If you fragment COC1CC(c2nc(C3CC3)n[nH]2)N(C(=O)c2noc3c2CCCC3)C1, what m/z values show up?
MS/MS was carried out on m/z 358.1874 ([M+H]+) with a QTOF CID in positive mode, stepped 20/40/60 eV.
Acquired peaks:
          MZ      int (%)          Ion
    358.1873          100  C18H24N5O3+
    326.1615            7  C17H20N5O2+
    223.1085           20  C11H15N2O3+
    205.0988            3  C11H13N2O2+
    191.0823            6  C10H11N2O2+
    178.0833            3
    163.0876            9    C9H11N2O+
    160.0879           28     C9H10N3+
    150.0572           17     C8H8NO2+
    136.0859           12     C7H10N3+
    135.0925            3     C8H11N2+
    122.0610            7      C7H8NO+
Collision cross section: 189.5
